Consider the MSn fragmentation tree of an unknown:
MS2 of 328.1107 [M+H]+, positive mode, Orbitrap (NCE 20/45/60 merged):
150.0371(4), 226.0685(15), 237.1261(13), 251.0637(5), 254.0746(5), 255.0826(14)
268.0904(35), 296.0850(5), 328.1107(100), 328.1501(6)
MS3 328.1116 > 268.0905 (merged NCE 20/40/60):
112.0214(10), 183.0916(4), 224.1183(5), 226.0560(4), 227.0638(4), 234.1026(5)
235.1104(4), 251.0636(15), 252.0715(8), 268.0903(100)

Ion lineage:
C17H18N3O2S+ -(C2H4O2)-> C15H14N3S+
Neutral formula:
C17H17N3O2S
Molecular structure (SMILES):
COC(=O)CSc1cc(C)nc2c(-c3ccccc3)c(C)nn12
